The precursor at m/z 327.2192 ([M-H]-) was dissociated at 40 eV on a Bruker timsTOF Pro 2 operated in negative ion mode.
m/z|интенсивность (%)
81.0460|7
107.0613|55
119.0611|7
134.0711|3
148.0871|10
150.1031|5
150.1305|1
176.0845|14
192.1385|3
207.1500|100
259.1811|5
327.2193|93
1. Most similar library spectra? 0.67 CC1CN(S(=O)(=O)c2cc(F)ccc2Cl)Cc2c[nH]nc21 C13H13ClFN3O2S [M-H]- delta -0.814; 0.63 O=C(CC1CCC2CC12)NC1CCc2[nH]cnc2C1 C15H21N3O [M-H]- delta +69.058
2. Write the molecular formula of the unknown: C19H28N4O
3. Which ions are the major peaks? 207.1500 C12H19N2O-, 176.0845 C9H10N3O-, 107.0613 C6H7N2-
4. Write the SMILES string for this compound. O=C(CN1CCCC1c1ccn[nH]1)NC1C2CC3CC(C2)CC1C3
